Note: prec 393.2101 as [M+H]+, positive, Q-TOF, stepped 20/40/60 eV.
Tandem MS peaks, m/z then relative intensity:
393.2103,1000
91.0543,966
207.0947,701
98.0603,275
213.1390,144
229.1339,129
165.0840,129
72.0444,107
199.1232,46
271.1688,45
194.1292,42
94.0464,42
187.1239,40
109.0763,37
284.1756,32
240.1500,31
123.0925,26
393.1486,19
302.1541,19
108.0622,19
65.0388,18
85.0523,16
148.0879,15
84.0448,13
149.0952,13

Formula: C20H26F2N4O2
Smiles: C(NC(=O)CN1CCOCC1c1c(C)nn(Cc2ccccc2)c1C)C(F)F
